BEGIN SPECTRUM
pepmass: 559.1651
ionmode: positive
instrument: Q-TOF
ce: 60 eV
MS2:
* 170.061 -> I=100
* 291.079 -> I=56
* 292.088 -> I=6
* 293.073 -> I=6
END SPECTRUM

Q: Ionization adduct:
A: [2M+Na]+
Q: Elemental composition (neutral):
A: C12H16N2O3S
Q: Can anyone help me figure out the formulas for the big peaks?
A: 170.061 C6H13NNaOS+
Q: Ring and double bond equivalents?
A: 6
Q: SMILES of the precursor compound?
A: CC1CN(C(=O)c2ncccc2O)CCS(=O)C1
Q: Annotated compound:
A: 4-(3-hydroxypyridine-2-carbonyl)-6-methyl-1lambda4,4-thiazepan-1-one
